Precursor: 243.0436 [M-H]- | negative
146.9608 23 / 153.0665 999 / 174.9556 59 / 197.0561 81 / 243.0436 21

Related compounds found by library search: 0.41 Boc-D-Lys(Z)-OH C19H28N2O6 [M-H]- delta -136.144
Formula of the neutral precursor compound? C9H12N2O4S
Classification: Amino acids, peptides, and analogues
Name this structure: Pidotimod
SMILES: O=C1CCC(C(=O)N2CSCC2C(=O)O)N1
Instrument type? Orbitrap ID-X
Energy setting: NCE 20%
